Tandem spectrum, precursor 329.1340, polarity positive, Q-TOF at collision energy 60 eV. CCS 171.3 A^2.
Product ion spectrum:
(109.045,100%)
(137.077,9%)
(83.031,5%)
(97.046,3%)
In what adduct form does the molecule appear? [M+H]+. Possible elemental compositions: C10H16F4N6O2 (-1.1 ppm), C16H25O3PS (+1.6 ppm), C15H21FN2O3S (+3.1 ppm); 60 CHNOPSFCl formulas within 10 ppm. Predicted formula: C15H21FN2O3S. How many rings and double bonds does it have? 6. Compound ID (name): N-{1-[2-(3-fluorophenyl)-2-methylpropanoyl]pyrrolidin-3-yl}methanesulfonamide. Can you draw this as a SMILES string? CC(C)(C(=O)N1CCC(NS(C)(=O)=O)C1)c1cccc(F)c1.
